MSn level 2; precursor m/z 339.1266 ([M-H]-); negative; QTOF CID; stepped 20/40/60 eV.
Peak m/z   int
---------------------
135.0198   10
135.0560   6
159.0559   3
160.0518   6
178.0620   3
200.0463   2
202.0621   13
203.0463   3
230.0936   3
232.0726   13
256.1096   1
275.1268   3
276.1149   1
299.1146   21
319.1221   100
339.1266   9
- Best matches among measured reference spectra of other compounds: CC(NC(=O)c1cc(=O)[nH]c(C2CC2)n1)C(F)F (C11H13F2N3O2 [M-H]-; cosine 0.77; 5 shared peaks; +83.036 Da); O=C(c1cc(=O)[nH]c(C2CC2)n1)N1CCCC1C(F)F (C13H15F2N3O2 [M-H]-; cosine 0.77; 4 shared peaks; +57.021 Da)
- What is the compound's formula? C15H18F2N4O3
- Write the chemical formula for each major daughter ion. 319.1221 C15H16FN4O3-, 299.1146 C15H15N4O3-, 135.0198 C6H3N2O2-
- Neutral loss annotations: FH (hydrogen fluoride) to 319.1221
- SMILES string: O=C(c1cc(=O)[nH]c(C2CC2)n1)N1CCCCNC(=O)C(F)(F)C1
